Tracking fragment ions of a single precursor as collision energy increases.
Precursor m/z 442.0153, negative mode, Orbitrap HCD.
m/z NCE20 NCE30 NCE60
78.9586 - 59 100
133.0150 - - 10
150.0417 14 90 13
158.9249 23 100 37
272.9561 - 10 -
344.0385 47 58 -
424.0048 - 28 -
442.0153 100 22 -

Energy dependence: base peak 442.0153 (C10H14N5O11P2-) at low CE -> 78.9586 (O3P-) at high CE.
1. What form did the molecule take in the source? [M-H]-
2. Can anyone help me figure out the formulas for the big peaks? 424.0048 C10H12N5O10P2-; 344.0385 C10H11N5O7P-; 158.9249 HO6P2-; 150.0417 C5H4N5O-; 133.0150 C5HN4O-; 78.9586 O3P-
3. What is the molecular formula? C10H15N5O11P2
4. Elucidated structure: OC1C(O)C(COP(=O)(O)OP(=O)(O)O)OC1n1cnc2c(=O)nc(N)[nH]c21
5. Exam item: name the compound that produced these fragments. Guanosine Diphosphate
